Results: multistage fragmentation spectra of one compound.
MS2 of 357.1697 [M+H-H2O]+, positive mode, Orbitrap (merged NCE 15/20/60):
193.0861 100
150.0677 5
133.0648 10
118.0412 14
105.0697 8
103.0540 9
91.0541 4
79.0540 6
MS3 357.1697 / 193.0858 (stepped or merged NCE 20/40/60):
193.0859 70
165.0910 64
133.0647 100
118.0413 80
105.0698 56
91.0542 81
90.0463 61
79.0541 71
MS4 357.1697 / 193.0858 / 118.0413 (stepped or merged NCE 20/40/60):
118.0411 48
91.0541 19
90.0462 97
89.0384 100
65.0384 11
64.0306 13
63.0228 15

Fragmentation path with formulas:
C21H25O5+, minus C10H12O2 gives C11H13O3+, minus C3H7O2 gives C8H6O+
formula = C21H26O6
np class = Shikimates and Phenylpropanoids; Lignans; Neolignans
smiles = C=CCc1cc(OC)c(OC(C)C(O)c2ccc(O)c(OC)c2)c(OC)c1
name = Myrislignan
